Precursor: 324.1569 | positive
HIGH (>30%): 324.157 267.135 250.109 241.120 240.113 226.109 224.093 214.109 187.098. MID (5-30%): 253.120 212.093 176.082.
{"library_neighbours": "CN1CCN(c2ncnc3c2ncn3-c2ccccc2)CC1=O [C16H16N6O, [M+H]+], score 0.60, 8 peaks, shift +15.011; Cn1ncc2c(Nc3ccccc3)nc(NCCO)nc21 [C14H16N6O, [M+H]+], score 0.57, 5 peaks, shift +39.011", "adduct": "[M+H]+", "formula": "C16H17N7O", "smiles": "O=C1NCCC1n1cc(Nc2nccn3nc(C4CC4)cc23)cn1", "instrument": "Orbitrap ID-X", "collision_energy": "NCE 45"}
